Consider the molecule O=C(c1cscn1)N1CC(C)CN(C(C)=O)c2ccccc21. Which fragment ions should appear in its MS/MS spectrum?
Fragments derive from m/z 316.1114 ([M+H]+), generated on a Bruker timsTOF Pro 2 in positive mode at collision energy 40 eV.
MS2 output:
m=83.9905 h=0.055 <C3H2NS+>
m=111.9854 h=1.000 <C4H2NOS+>
m=119.0607 h=0.180 <C7H7N2+>
m=132.0684 h=0.024 <C8H8N2+>
m=133.0759 h=0.055 <C8H9N2+>
m=144.0811 h=0.046 <C10H10N+>
m=146.0840 h=0.049 <C9H10N2+>
m=161.1080 h=0.219 <C10H13N2+>
m=162.1154 h=0.845 <C10H14N2+>
m=202.0437 h=0.027 <C10H8N3S+>
m=214.0435 h=0.047 <C11H8N3S+>
m=232.0538 h=0.046 <C11H10N3OS+>
m=256.0908 h=0.130 <C14H14N3S+>
m=274.1012 h=0.167 <C14H16N3OS+>
Ion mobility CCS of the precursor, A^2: 164.7
